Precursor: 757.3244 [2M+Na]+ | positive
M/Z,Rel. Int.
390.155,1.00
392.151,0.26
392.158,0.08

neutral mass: 367.1663
formula: C18H26ClN3O3
instrument: Bruker timsTOF Pro 2
collision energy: 20 eV
ccs: 274.6
